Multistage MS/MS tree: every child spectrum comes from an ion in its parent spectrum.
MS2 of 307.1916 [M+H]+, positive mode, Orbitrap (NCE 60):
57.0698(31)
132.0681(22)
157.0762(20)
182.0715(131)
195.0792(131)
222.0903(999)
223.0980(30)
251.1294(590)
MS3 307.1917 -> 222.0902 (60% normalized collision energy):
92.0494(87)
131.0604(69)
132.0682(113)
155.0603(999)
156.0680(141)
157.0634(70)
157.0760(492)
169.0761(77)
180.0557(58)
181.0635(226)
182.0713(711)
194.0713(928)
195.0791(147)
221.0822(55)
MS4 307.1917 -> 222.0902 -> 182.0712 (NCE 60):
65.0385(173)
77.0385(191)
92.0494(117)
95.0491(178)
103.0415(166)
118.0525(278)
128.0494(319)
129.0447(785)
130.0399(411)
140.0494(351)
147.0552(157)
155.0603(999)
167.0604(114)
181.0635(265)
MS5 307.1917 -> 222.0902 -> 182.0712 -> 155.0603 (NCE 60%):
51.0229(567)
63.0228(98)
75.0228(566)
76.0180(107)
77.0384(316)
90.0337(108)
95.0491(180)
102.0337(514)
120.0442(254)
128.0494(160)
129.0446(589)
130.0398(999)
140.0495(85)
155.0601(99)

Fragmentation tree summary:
C19H23N4+ -(C6H13)-> C13H10N4+ -(C2H2N)-> C11H8N3+ -(CHN)-> C10H7N2+
formula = C19H22N4
smiles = CCCc1cc(NC(C)CC)n2c(nc3ccccc32)c1C#N
